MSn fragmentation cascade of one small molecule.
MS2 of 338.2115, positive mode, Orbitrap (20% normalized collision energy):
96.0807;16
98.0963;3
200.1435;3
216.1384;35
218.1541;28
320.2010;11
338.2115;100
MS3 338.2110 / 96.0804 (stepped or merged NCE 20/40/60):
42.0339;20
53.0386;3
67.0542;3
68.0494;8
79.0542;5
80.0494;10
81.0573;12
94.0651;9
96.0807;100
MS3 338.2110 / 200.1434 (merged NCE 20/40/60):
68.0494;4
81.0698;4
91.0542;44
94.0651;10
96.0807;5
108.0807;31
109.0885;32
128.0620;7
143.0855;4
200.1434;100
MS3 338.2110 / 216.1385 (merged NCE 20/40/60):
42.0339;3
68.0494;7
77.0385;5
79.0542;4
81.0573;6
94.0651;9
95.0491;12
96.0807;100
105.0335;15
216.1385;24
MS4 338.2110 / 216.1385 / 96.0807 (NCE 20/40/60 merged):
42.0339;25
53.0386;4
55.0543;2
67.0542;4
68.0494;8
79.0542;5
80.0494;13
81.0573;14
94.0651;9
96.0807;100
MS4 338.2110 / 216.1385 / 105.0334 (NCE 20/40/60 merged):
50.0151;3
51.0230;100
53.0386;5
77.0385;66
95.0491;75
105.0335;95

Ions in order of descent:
C22H28NO2+, minus C16H18O2 gives C6H10N+
C22H28NO2+, minus C8H10O2 gives C14H18N+
C22H28NO2+, minus C8H10O gives C14H18NO+, minus C8H8O gives C6H10N+
C22H28NO2+, minus C8H10O gives C14H18NO+, minus C7H13N gives C7H5O+
adduct: [M+H]+
formula: C22H27NO2
class: Organooxygen compounds / Carbonyl compounds
np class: Alkaloids > Lysine alkaloids
smiles: CN1C(CC(=O)c2ccccc2)CCCC1CC(O)c1ccccc1
name: lobeline
